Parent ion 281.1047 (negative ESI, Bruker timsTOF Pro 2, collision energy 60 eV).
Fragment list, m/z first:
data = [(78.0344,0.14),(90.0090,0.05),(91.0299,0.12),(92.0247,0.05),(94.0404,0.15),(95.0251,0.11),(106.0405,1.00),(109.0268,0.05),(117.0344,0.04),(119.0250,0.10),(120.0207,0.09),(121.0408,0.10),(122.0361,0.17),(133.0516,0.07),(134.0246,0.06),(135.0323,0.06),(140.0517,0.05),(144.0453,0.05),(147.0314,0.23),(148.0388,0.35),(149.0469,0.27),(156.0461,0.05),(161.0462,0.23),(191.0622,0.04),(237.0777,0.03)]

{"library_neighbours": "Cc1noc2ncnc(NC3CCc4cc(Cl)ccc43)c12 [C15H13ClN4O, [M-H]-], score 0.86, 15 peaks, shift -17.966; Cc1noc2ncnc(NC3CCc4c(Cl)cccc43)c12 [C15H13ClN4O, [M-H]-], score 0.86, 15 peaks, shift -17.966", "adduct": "[M-H]-", "neutral_mass": "282.1117", "candidate_formulas": "C15H14N4O2 (+1.1 ppm), C12H20F2O3S (+6.6 ppm), C9H19ClN4O4 (+8.8 ppm); 27 CHNOPSFCl formulas within 10 ppm", "formula": "C15H14N4O2", "smiles": "Cc1noc2ncnc(NC3c4ccccc4CC3O)c12"}
